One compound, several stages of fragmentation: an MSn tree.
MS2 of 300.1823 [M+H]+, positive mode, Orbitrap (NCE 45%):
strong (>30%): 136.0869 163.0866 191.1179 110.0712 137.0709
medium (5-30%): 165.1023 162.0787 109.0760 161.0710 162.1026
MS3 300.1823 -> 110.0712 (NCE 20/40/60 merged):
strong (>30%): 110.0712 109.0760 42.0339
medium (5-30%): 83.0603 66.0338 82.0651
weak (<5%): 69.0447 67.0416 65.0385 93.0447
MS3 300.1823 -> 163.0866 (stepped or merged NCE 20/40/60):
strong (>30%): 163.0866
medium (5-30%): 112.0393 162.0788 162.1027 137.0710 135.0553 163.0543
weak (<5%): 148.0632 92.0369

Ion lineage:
C16H22N5O+ -(C11H14N2O)-> C5H8N3+
C16H22N5O+ -(C7H11N3)-> C9H11N2O+
Identify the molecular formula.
C16H21N5O
Output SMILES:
CCOc1cccnc1N1CCN(c2cc(C)ncn2)CC1
